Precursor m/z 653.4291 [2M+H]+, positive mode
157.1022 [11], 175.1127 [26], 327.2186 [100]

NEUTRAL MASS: 326.2107
FORMULA: C19H26N4O
SMILES: CCC(C)(C)c1ccccc1C(=O)NC(C)c1nnc2n1CCC2
INSTRUMENT: Bruker timsTOF Pro 2
COLLISION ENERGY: stepped 20/40/60 eV
CCS: 251.5
